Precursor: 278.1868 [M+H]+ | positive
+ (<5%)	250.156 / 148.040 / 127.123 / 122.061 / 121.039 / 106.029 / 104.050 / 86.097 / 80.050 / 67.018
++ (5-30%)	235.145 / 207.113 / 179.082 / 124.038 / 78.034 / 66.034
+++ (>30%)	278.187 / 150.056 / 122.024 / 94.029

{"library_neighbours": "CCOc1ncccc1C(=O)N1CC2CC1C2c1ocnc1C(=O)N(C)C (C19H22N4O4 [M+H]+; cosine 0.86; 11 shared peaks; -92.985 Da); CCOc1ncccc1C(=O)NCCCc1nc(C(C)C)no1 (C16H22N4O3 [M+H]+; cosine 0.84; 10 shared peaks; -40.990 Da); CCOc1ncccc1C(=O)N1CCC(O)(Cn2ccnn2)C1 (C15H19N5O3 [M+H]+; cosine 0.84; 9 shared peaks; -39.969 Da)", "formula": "C15H23N3O2", "rdbe": "6", "smiles": "CCOc1ncccc1C(=O)N1CCCN(CC)CC1", "instrument": "Bruker timsTOF Pro 2", "collision_energy": "20/40/60 eV combined", "ccs": "159.7"}
